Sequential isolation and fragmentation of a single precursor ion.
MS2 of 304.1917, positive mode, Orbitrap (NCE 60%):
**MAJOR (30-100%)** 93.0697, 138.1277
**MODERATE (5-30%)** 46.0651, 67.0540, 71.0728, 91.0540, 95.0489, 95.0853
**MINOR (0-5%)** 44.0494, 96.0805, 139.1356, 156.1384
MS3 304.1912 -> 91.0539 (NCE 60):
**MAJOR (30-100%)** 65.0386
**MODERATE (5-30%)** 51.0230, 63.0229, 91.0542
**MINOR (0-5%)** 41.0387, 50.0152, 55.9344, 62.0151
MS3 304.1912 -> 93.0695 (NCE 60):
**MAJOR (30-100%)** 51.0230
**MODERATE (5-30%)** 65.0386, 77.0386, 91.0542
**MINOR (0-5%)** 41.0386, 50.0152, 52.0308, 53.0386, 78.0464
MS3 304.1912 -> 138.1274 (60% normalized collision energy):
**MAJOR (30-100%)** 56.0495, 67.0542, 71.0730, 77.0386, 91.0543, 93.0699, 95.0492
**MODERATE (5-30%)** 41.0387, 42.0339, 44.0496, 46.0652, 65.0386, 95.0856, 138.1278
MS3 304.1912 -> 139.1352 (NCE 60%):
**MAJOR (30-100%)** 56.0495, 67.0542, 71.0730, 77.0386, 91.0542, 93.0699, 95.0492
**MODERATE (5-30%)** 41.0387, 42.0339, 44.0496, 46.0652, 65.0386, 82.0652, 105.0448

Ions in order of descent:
C18H26NO3+ -(C11H19NO3)-> C7H7+
C18H26NO3+ -(C11H17NO3)-> C7H9+
C18H26NO3+ -(C9H10O3)-> C9H16N+
C18H26NO3+ -(C9H9O3)-> C9H17N+
{"adduct": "[M]+", "formula": "C18H26NO3+", "smiles": "C[N+]1(C)C2CCC1CC(OC(=O)C(CO)c1ccccc1)C2", "name": "Methylatropine"}
